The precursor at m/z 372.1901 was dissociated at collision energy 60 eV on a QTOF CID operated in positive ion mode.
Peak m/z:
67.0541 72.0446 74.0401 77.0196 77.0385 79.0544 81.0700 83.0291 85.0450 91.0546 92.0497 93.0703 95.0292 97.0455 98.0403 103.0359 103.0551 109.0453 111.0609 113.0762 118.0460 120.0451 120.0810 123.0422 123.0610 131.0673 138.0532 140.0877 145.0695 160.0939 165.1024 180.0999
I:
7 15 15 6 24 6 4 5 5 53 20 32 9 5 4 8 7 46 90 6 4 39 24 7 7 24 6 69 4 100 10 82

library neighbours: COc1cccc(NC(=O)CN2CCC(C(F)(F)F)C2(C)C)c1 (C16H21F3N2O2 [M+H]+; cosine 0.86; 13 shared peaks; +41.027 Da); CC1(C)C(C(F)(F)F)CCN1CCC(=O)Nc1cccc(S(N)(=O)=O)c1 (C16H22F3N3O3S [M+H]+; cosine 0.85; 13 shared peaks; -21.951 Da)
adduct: [M+H]+
neutral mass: 371.1821
candidate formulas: C18H24F3N3O2 (+2.1 ppm), C12H26FN5O7 (+3.2 ppm), C18H30FN3S2 (-10.0 ppm); 62 CHNOPSFCl formulas within 10 ppm
formula: C18H24F3N3O2
fragments: 180.0999 C8H13F3N+; 160.0939 C8H12F2N+; 131.0673 C7H9F2+; 120.0810 C8H10N+; 111.0609 C7H8F+; 93.0703 C7H9+; 91.0546 C7H7+; 77.0385 C6H5+
diagnostic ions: 77.0385 = phenyl
smiles: C(C(=O)Nc1cccc(C(=O)N(C)C)c1)N1CCC(C(F)(F)F)C1(C)C
